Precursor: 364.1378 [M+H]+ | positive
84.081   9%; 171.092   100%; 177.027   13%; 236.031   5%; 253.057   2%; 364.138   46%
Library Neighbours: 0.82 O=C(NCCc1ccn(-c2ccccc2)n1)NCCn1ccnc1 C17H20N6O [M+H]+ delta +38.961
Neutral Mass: 363.1307
Candidate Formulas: C17H16F3N5O (-0.5 ppm), C11H18FN7O6 (+0.7 ppm), C9H20F3N7O3S (+1.3 ppm); 42 CHNOPSFCl formulas within 5 ppm
Formula: C17H16F3N5O
Groups: amide, benzene ring, pyrazole, trifluoromethyl
Smiles: Cn1cc(C(=O)NCCc2ccn(-c3ccccc3)n2)c(C(F)(F)F)n1
Instrument: Orbitrap ID-X
Collision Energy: 20% (normalized)
